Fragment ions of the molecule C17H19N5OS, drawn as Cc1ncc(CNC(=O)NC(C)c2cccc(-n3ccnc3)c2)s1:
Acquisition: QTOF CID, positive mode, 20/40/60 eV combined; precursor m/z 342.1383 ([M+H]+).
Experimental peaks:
144.0696  21 <C9H8N2+>, 171.0912  45 <C11H11N2+>, 188.1193  16 <C11H14N3+>, 214.0984  76 <C12H12N3O+>,
342.1395  100 <C17H20N5OS+>
